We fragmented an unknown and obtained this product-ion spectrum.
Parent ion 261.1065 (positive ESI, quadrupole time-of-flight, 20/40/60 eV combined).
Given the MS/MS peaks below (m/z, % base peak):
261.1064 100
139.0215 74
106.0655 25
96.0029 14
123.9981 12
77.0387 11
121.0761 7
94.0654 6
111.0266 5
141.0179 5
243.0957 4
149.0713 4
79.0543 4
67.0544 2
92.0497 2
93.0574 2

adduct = [M+H]+
neutral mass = 260.0983
precursor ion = C14H17N2OS+
fragments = 139.0215 C7H7OS+, 123.9981 C6H4OS+, 106.0655 C7H8N+, 96.0029 C5H4S+, 77.0387 C6H5+
formula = C14H16N2OS
rdbe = 8
groups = amide, pyridine, thiophene
name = 5-ethyl-N-[(6-methylpyridin-3-yl)methyl]thiophene-2-carboxamide
smiles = CCc1ccc(C(=O)NCc2ccc(C)nc2)s1
